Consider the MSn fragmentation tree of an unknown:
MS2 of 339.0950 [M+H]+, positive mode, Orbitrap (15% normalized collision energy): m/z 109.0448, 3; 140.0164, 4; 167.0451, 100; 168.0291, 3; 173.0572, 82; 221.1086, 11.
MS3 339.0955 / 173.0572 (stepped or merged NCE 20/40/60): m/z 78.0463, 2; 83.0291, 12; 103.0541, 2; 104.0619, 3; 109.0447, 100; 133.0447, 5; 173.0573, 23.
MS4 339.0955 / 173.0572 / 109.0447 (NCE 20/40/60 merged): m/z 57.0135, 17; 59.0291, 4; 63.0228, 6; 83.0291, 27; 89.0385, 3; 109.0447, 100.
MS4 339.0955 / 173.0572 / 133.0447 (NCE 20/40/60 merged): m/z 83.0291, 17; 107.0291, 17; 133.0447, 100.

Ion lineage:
C16H14F3N2O3+, minus C7H6N2O3 gives C9H8F3+, minus F2H2 gives C9H6F+
Q: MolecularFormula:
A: C16H13F3N2O3
Q: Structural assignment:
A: O=C(O)c1ccc(C(=O)NC(CC(F)(F)F)c2ccccc2)nc1
